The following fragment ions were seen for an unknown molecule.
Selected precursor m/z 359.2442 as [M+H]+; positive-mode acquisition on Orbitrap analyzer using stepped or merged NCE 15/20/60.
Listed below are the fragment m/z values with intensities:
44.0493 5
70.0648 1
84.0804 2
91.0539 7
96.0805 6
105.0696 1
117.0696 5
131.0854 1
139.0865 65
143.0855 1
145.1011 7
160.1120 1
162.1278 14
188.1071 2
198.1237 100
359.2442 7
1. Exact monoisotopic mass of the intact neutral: 358.2369
2. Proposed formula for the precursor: C20H31N4O2+
3. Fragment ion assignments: 198.1237 C9H16N3O2+, 162.1278 C11H16N+, 139.0865 C7H11N2O+
4. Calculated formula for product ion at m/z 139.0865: C7H11N2O+
5. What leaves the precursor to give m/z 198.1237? C11H15N
6. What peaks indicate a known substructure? 91.0539 = benzyl/tropylium; 84.0804 = tetrahydropyridinium (piperidine type)
7. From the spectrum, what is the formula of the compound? C20H30N4O2
8. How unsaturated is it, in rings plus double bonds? 8
9. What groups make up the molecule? amide; tertiary amine; urea; benzene ring; piperidine
10. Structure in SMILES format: N(C(=O)N1CCC(c2ccccc2)CC1)C1CCN(CC(=O)NC)CC1
